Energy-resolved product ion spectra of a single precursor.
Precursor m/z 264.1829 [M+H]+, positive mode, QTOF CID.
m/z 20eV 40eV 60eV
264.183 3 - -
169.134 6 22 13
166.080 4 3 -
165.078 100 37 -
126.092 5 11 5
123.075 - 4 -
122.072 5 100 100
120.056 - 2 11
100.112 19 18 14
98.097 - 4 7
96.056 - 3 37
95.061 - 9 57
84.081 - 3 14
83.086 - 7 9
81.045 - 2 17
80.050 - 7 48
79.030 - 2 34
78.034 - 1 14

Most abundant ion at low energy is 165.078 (C7H9N4O+); at high energy it is 122.072 (C6H8N3+).
Question: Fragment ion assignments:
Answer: 169.134 C9H17N2O+; 165.078 C7H9N4O+; 126.092 C7H12NO+; 122.072 C6H8N3+; 120.056 C6H6N3+; 100.112 C6H14N+; 96.056 C4H6N3+; 95.061 C5H7N2+
Question: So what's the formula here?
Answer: C13H21N5O
Question: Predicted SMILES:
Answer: c1(NCCNC(=O)N2CCCC(C)C2)ncccn1
